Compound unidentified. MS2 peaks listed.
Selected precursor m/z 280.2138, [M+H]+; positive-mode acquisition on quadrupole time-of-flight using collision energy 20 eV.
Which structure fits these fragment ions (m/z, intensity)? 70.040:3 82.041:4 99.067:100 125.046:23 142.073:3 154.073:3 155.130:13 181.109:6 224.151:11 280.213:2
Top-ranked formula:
C14H25N5O
SMILES:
CC1(CCNC(=O)NCc2ncnn2C(C)(C)C)CC1
